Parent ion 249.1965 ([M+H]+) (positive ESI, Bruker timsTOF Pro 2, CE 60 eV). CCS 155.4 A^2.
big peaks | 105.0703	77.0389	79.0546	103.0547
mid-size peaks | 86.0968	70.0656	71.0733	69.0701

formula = C15H24N2O
smiles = CN(CCc1ccccc1)C(=O)C(N)C(C)(C)C
name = 2-amino-N,3,3-trimethyl-N-(2-phenylethyl)butanamide
